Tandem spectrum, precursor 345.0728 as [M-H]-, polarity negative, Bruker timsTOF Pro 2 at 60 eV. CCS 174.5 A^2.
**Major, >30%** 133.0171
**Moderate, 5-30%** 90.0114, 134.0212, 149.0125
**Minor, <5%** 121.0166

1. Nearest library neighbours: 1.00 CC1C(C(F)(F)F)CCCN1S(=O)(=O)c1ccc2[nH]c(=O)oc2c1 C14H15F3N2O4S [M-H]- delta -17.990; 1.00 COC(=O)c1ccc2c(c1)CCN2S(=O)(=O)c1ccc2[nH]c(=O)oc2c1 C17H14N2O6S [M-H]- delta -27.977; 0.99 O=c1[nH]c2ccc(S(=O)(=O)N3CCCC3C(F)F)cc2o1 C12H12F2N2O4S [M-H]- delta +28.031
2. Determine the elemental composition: C14H16F2N2O4S
3. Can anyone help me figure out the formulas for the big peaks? 133.0171 C7H3NO2-
4. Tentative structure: CN(C1CCC(F)(F)CC1)S(=O)(=O)c1ccc2[nH]c(=O)oc2c1
